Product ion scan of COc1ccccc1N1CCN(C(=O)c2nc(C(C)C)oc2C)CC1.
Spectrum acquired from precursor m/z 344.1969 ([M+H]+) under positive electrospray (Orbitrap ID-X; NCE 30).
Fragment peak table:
strong (>30%): 195.1124 [C10H15N2O2+] 221.1276 [C12H17N2O2+] 301.1543 [C17H21N2O3+]
medium (5-30%): 344.1959 [C19H26N3O3+]
